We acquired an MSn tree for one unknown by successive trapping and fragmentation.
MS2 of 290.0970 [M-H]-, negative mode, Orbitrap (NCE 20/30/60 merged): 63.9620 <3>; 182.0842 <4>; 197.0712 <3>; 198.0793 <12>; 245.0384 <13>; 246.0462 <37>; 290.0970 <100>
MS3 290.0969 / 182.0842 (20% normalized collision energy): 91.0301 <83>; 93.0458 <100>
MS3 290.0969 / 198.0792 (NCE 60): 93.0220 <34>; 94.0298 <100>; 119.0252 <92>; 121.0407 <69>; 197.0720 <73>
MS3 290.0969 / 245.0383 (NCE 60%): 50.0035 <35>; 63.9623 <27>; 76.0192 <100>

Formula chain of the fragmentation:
C14H16N3O2S-, minus C2H6NO2S gives C12H10N2-
C14H16N3O2S-, minus C2H7N gives C12H9N2O2S-
- Formula: C14H17N3O2S
- What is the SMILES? CN(C)S(=O)(=O)c1ccc(NCc2ccccc2)nc1
